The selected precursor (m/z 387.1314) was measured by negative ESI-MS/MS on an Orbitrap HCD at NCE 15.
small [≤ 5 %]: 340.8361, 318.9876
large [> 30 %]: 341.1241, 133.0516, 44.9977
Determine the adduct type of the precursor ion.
[M+HCOO]-
Formula:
C17H18N4O4
SMILES:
Nc1ncnc2c1ccn2C1OC(C(O)c2ccccc2)C(O)C1O
